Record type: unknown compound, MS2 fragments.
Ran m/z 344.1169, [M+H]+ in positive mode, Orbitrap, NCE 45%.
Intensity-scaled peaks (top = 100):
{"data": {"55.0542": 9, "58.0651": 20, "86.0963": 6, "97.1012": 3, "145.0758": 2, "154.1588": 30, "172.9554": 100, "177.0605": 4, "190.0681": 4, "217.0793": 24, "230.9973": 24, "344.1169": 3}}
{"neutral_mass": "343.1106", "precursor_ion": "C17H24Cl2NO2+", "fragments": "230.9973 C10H9Cl2O2+, 172.9554 C7H3Cl2O+, 154.1588 C10H20N+, 58.0651 C3H8N+, 55.0542 C4H7+", "formula": "C17H23Cl2NO2", "rdbe": "6", "groups": "ester, tertiary amine, benzene ring, piperidine, aryl chloride", "smiles": "CC(CN1C(C)CCCC1C)OC(=O)c1ccc(Cl)cc1Cl"}
